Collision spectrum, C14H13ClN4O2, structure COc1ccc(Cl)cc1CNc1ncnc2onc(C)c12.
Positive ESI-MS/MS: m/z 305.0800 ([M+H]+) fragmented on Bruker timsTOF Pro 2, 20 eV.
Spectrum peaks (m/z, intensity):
{"mass_to_charge": [155.027, 305.080, 125.016, 290.057, 127.032, 276.054], "int": [100, 57, 6, 5, 3, 3], "label": ["C8H8ClO+", "C14H14ClN4O2+", "C7H6Cl+", "C13H11ClN4O2+", "C7H8Cl+", ""]}
